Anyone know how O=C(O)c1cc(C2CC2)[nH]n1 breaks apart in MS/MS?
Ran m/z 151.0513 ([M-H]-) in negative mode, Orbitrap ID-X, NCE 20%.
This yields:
Big peaks: 107.0612 [C6H7N2-] | Mid-size peaks: 40.0189,65.0141 [C3HN2-],66.0345,151.0512 [C7H7N2O2-]
